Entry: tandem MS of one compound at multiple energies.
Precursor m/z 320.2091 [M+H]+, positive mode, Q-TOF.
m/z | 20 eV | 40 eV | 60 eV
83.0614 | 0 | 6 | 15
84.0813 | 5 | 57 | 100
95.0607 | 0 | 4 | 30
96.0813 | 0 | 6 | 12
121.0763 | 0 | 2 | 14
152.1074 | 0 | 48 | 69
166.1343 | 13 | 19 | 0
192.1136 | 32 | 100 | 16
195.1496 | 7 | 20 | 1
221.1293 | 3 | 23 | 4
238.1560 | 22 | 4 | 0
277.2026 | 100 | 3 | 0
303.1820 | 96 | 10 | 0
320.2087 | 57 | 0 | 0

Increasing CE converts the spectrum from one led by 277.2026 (C15H25N4O+) to one led by 84.0813 (C5H10N+).
Q: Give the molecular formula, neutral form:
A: C16H25N5O2
Q: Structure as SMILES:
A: C(=O)(C1CCCN(C(N)=O)C1)N1CCCC1Cn1cc(C)cn1
